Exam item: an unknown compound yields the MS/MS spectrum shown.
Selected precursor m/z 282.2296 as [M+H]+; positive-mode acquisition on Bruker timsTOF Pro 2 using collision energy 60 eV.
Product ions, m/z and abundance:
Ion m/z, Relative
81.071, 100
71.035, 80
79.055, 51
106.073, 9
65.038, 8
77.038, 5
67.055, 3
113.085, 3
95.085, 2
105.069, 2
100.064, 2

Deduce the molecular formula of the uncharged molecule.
C14H27N5O
SMILES:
CCCn1nnnc1CNC(C)(CO)C1CCCCC1
